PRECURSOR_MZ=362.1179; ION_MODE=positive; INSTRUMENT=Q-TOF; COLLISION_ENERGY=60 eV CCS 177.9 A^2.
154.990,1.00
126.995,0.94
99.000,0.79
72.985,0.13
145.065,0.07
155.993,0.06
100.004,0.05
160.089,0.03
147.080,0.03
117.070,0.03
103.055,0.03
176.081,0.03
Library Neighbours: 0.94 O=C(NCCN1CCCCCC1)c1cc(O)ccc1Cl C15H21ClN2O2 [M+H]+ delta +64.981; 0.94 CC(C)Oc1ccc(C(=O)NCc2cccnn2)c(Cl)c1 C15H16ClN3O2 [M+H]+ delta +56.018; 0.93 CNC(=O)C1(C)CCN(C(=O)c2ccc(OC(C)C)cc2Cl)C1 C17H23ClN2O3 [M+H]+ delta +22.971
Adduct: [M+H]+
Neutral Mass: 361.1081
Formula: C19H20ClNO4
Smiles: COc1cc2c(cc1OC)CCN(C(=O)c1cc(O)ccc1Cl)CC2
